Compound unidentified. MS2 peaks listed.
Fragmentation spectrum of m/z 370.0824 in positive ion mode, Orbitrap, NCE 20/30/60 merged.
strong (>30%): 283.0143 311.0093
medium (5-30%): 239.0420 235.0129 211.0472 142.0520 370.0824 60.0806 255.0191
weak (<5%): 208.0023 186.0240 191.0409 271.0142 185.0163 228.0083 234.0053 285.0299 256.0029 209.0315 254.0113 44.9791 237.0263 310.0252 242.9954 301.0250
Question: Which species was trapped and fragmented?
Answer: [M+H]+
Question: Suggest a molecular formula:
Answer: C16H14F3N3O2S
Question: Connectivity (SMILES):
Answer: CCCNC(=O)CSc1nc(-c2ccco2)cc(C(F)(F)F)c1C#N
